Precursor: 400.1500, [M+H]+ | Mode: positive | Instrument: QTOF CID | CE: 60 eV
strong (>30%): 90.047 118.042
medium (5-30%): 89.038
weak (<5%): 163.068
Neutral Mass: 399.1417
Precursor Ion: C21H23FN3O2S+
Fragments: 89.038 C7H5+
Formula: C21H22FN3O2S
Rdbe: 12
Groups: amide, benzene ring, piperidine, imidazole, aryl fluoride
Smiles: CS(=O)Cc1cccc(C(=O)N2CCC(c3nc4c(F)cccc4[nH]3)CC2)c1
